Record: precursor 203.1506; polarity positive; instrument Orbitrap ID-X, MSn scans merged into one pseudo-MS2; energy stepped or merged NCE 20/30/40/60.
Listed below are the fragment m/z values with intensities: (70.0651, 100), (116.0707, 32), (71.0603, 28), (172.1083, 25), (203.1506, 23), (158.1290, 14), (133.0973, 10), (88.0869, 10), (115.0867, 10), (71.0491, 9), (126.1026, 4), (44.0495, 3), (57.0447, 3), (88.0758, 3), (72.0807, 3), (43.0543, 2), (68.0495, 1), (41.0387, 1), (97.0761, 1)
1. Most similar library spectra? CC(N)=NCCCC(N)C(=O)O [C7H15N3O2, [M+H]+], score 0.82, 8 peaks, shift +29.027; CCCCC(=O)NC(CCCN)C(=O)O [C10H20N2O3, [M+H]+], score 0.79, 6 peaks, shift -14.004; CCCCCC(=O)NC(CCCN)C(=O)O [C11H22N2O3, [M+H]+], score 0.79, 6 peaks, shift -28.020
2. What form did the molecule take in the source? [M+H]+
3. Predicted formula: C8H18N4O2
4. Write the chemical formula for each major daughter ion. 172.1083 C7H14N3O2+, 158.1290 C7H16N3O+, 116.0707 C5H10NO2+, 71.0603 C3H7N2+, 70.0651 C4H8N+
5. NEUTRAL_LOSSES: CH5N (methylamine) to 172.1083
6. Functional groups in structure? carboxylic acid; primary amine; guanidine
7. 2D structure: CN=C(NC)NCCCC(N)C(=O)O
8. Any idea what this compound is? Symmetric dimethylarginine
